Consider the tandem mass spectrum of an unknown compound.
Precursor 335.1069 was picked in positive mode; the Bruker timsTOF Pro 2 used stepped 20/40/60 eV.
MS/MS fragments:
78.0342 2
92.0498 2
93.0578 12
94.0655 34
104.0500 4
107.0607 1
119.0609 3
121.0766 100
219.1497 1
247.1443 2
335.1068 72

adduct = [M+H]+
neutral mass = 334.0987
precursor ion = C16H19N2O4S+
formula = C16H18N2O4S
rdbe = 9
smiles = C1CCOc2cc(S(=O)(=O)NCc3ccncc3C)ccc2O1
